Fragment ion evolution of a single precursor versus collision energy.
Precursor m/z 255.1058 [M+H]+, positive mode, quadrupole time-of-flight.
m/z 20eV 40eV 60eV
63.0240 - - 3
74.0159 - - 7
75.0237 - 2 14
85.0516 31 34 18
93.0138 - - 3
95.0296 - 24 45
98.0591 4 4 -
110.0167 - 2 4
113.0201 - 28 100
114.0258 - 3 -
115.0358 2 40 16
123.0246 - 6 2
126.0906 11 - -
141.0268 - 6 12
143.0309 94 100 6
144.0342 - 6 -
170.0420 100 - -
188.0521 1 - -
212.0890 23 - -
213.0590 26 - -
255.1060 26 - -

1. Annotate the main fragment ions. 213.0590 C8H7F2N4O+, 143.0309 C7H5F2O+, 115.0358 C6H5F2+, 113.0201 C6H3F2+, 95.0296 C6H4F+, 85.0516 C2H5N4+
2. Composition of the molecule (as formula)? C11H12F2N4O
3. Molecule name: 5-[(2,5-difluorophenoxy)methyl]-1-propyl-1H-1,2,3,4-tetrazole
4. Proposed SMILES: CCCn1nnnc1COc1cc(F)ccc1F
